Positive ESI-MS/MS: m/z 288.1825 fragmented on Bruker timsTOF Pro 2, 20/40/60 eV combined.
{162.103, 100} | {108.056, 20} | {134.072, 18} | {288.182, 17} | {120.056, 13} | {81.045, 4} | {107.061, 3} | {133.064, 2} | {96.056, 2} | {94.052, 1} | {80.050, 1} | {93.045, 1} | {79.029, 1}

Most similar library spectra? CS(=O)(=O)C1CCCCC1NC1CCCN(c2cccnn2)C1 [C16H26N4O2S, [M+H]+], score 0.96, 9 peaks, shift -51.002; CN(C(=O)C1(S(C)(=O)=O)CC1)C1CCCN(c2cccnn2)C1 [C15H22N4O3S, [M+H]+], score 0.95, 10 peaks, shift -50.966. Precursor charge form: [M+H]+. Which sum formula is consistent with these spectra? C15H21N5O. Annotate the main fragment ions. 162.103 C9H12N3+, 134.072 C7H8N3+, 120.056 C6H6N3+, 108.056 C5H6N3+, 81.045 C4H5N2+. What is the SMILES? Cc1cc(CN(C)C2CCCN(c3cccnn3)C2)on1.
